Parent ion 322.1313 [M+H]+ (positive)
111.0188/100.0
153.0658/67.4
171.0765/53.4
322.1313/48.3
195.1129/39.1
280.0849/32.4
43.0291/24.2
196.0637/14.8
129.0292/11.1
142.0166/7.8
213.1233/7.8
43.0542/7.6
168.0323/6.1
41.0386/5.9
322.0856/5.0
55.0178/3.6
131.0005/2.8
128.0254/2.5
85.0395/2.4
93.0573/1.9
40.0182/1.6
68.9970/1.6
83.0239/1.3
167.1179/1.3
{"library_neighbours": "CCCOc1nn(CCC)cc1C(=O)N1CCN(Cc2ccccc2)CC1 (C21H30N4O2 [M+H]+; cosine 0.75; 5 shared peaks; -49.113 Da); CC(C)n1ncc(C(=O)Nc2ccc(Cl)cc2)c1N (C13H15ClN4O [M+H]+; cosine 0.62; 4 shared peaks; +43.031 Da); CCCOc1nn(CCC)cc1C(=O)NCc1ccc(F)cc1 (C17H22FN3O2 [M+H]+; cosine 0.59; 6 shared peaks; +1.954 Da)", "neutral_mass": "321.1244", "formula": "C16H20ClN3O2", "fragments": "280.0849 C13H15ClN3O2+; 195.1129 C10H15N2O2+; 153.0658 C7H9N2O2+; 43.0542 C3H7+; 41.0386 C3H5+", "neutral_losses": "C3H6 (propene) to 280.0849", "groups": "amide; benzene ring; pyrazole; aryl chloride", "smiles": "C(CC)Oc1nn(CCC)cc1C(=O)Nc1ccccc1Cl", "instrument": "Orbitrap ID-X, MSn scans merged into one pseudo-MS2", "collision_energy": "merged NCE 20/30/40/60"}
